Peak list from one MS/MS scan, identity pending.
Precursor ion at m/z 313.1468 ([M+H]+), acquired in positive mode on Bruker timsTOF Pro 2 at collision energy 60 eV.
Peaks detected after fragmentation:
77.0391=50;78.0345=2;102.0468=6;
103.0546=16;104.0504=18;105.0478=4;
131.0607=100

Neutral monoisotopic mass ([M+H]+): 313.1468 - 1.0073 = 312.1395 Da
Only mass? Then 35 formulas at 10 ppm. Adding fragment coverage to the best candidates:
C19H21ClN2 +0.6 ppm, 100%
C14H18F2N4O2 -0.8 ppm, 100%
C17H17FN4O +2.8 ppm, 100%
C17H20N4S -4.3 ppm, 100%
Explained-intensity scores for C17H17FN4O and C19H21ClN2 are indistinguishable; the molecular formula is C17H17FN4O (+2.8 ppm, RDBE 11).
Interpretation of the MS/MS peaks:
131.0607 C8H7N2+, loss of C9H11FN2O
77.0391 C6H5+, loss of C11H13FN4O; phenyl
Parts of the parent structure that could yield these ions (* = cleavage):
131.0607 *Cc1ccc2cn[nH]c2c1
77.0391 *c1cccc(*)c1
We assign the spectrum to N-(3-fluorophenyl)-2-{[(1H-indazol-6-yl)methyl](methyl)amino}acetamide, formula C17H17FN4O, SMILES CN(CC(=O)Nc1cccc(F)c1)Cc1ccc2cn[nH]c2c1.
